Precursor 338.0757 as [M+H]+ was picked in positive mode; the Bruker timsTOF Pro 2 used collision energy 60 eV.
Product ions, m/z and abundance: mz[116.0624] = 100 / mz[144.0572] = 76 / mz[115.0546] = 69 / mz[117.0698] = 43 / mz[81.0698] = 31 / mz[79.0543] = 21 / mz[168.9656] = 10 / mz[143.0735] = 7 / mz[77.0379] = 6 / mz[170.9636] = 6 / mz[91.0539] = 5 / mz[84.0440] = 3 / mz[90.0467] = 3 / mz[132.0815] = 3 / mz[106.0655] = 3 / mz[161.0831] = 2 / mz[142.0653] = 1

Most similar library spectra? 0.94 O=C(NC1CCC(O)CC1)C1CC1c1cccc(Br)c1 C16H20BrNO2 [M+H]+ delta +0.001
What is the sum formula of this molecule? C16H20BrNO2
Notable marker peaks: 91.0539 = benzyl/tropylium, 77.0379 = phenyl
Tentative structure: Brc1ccc(C2CC2C(=O)NC2CCC(O)CC2)cc1
Molecule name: 2-(4-bromophenyl)-N-(4-hydroxycyclohexyl)cyclopropane-1-carboxamide
